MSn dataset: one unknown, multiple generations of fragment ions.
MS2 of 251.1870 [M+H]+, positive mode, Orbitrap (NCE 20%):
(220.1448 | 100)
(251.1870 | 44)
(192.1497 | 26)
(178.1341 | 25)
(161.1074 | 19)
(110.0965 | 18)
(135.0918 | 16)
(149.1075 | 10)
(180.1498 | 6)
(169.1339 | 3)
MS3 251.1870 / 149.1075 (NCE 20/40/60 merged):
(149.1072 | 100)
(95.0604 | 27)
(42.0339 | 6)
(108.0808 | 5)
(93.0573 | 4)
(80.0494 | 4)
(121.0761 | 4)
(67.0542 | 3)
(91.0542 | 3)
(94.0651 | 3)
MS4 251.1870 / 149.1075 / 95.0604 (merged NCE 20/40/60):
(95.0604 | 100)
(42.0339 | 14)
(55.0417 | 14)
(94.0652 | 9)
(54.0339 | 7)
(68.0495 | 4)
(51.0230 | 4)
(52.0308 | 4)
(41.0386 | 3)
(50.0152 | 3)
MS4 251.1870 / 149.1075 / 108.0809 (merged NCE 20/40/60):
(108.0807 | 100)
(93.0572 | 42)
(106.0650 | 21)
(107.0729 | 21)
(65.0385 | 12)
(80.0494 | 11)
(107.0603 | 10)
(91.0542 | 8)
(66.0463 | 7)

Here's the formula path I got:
C13H23N4O+, minus C4H10N2O gives C9H13N2+, minus C4H6 gives C5H7N2+
C13H23N4O+, minus C4H10N2O gives C9H13N2+, minus C2H3N gives C7H10N+
What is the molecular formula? C13H22N4O. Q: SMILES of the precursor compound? CC(=O)NCC1CCCN(C)C1c1cnn(C)c1.
